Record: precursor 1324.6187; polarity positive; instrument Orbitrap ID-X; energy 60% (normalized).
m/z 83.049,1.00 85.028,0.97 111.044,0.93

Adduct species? [M+NH4]+
Provide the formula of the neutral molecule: C61H94O30
Peak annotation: 85.028 C4H5O2+, 83.049 C5H7O+
Classification: Lipids and lipid-like molecules > Prenol lipids > Terpene glycosides
Output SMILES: CC(=O)OC1C(C)OC(OC(=O)C23CCC(C)(C)CC2C2=CCC4C5(C)CC(O)C(OC6OC(C(=O)O)C(O)C(O)C6O)C(C)(C(=O)O)C5CCC4(C)C2(C)CC3)C(OC2OC(C)C(O)C(OC3OC(CO)C(O)C(O)C3O)C2O)C1OC1OCC(O)(CO)C1O
Which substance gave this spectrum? Herniariasaponin 7
